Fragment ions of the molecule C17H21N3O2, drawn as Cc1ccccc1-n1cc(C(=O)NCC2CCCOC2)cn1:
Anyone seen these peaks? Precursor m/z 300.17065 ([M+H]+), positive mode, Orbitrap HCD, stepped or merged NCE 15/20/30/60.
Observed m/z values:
300.17032 : 100; 185.07082 : 97; 130.06496 : 22; 157.07576 : 10; 91.05405 : 7; 158.05983 : 7
118.06493 : 6; 142.05241 : 6; 177.06573 : 5; 156.06796 : 5; 143.06020 : 4; 103.05403 : 4
